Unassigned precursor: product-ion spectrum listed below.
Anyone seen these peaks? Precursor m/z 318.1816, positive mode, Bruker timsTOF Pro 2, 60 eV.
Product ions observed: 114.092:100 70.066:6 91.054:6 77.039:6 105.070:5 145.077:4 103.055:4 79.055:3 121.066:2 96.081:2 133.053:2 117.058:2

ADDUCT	[M+H]+
FORMULA	C17H23N3O3
GROUPS	alcohol, tertiary amine, benzene ring
NAME	2-[cyclopropyl({3-[(3,5-dimethylphenoxy)methyl]-1,2,4-oxadiazol-5-yl}methyl)amino]ethan-1-ol
SMILES	Cc1cc(C)cc(OCc2noc(CN(CCO)C3CC3)n2)c1
